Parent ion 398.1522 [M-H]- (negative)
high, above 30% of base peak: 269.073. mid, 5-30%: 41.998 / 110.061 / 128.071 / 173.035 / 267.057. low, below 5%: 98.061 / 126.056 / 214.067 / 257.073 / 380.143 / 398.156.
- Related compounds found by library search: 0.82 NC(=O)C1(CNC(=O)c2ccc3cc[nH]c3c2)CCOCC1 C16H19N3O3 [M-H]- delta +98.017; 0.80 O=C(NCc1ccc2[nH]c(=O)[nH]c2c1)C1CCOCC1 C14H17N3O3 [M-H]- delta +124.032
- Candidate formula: C21H22FN3O4
- Report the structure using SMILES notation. NC(=O)C1(CNC(=O)c2cccc(NC(=O)c3ccc(F)cc3)c2)CCOCC1
- Instrument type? Orbitrap ID-X
- CE: NCE 45%
